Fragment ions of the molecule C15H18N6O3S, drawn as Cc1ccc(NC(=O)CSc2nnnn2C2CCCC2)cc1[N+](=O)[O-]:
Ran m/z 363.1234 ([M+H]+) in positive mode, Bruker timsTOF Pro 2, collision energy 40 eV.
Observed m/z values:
```text
(183.023,46);
(179.039,47);
(153.067,29);
(153.025,86);
(151.047,63);
(150.038,66);
(143.003,32);
(134.061,24);
(115.008,100);
(105.058,24);
(104.051,28);
(87.002,26)
```
CCS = 187.6
